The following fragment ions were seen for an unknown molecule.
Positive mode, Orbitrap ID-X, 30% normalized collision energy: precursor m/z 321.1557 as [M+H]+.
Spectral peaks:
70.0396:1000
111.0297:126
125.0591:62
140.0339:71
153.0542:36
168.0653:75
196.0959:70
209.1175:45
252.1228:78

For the [M+H]+ case the neutral comes to 321.1557 - 1.0073 = 320.1484 Da.
Neutral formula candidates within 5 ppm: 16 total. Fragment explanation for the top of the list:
C15H20N4O4 -0.1 ppm, 100%
C10H21ClN8O2 +2.6 ppm, 100%
C9H21N8O3P +3.1 ppm, 100%
C12H21FN4O5 -3.7 ppm, 100%
Coverage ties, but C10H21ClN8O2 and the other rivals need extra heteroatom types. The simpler C15H20N4O4 is right (-0.1 ppm; RDBE 8).
Major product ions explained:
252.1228 C13H18NO4+, loss of C2H3N3
209.1175 C12H17O3+, loss of C3H4N4O
196.0959 C10H14NO3+, loss of C5H7N3O
111.0297 C3H3N4O+, loss of C12H18O3
70.0396 C2H4N3+, loss of C13H17NO4
Bond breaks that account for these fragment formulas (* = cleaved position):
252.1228 *NC(=O)c1cc(OCC)c(OCC)c(OCC)c1
209.1175 *c1cc(OCC)c(OCC)c(OCC)c1
111.0297 *C(=O)Nn1cnnc1
70.0396 *n1cnnc1
Note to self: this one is CCOc1cc(C(=O)Nn2cnnc2)cc(OCC)c1OCC, C15H20N4O4.
Other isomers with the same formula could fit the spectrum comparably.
